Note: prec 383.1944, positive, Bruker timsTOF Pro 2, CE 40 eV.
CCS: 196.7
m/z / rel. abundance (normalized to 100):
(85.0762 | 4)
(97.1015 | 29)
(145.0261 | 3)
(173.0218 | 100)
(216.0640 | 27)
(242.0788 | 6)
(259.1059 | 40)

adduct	[M+H]+
formula	C20H25F3N2O2
groups	amide, benzene ring, piperazine, trifluoromethyl
smiles	O=C(CC1CCCCC1)N1CCN(C(=O)c2cccc(C(F)(F)F)c2)CC1
